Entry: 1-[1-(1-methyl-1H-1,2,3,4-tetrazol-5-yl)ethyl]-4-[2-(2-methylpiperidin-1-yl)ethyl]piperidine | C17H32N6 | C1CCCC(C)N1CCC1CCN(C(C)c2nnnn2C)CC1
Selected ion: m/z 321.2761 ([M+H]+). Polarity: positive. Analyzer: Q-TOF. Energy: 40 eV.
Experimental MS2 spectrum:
- 110.097|96 (C7H12N+)
- 112.113|40 (C7H14N+)
- 138.128|342 (C9H16N+)
- 140.144|1000 (C9H18N+)
- 237.233|57 (C15H29N2+)
CCS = 174.1
